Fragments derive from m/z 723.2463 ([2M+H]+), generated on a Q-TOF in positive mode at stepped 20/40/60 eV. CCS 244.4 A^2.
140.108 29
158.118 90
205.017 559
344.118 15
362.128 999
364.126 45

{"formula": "C18H20ClN3O3", "fragments": "205.017 C10H6ClN2O+; 158.118 C8H16NO2+", "groups": "carboxylic acid; amide; benzene ring; piperidine; pyrazole; aryl chloride", "smiles": "O=C(O)CCC1CCCN(C(=O)c2c[nH]nc2-c2cccc(Cl)c2)C1", "name": "3-{1-[3-(3-chlorophenyl)-1H-pyrazole-4-carbonyl]piperidin-3-yl}propanoic acid"}
